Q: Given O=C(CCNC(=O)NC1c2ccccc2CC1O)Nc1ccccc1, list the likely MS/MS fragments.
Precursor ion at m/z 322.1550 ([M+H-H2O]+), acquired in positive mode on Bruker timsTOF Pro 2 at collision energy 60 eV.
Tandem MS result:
strong (>30%): 115.056 [C9H7+]
medium (5-30%): 77.040 [C6H5+] 79.054 [C6H7+] 91.055 [C7H7+] 117.059 [C8H7N+] 118.066 [C8H8N+] 132.081 [C9H10N+] 133.065 [C9H9O+]
